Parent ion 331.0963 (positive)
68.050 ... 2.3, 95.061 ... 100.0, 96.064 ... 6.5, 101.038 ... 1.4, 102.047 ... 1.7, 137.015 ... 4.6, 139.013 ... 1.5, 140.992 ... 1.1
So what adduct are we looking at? [M+H]+. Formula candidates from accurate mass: C16H15ClN4O2 (+2.0 ppm), C11H21ClFN2O4P (-6.4 ppm), C14H19O7P (+6.6 ppm), C11H12F6N4O (-7.6 ppm), C13H15FN2O7 (+8.2 ppm); 81 CHNOPSFCl formulas within 10 ppm. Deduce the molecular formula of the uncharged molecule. C16H15ClN4O2. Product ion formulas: 95.061 C5H7N2+. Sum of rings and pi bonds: 11. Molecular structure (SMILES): Cn1cc(CNC(=O)Cc2coc(-c3ccc(Cl)cc3)n2)cn1. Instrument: Bruker timsTOF Pro 2. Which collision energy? 60 eV. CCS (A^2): 184.4.
